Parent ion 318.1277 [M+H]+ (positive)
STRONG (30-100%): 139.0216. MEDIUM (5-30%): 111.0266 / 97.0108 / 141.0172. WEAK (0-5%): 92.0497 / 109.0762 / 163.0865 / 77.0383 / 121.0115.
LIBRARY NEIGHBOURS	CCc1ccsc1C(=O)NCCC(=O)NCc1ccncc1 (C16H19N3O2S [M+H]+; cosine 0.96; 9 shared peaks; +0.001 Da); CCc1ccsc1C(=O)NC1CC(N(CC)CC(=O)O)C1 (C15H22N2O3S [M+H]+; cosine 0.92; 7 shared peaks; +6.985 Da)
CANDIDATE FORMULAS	C16H19N3O2S (+2.0 ppm), C10H22Cl2FN5O (+5.9 ppm), C13H23N3O2S2 (-8.7 ppm), C13H21Cl2N5 (+9.5 ppm); 48 CHNOPSFCl formulas within 10 ppm
FORMULA	C16H19N3O2S
SMILES	c1ncccc1CNC(=O)CCNC(=O)c1sccc1CC
INSTRUMENT	Bruker timsTOF Pro 2
COLLISION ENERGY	40 eV
CCS	168.8
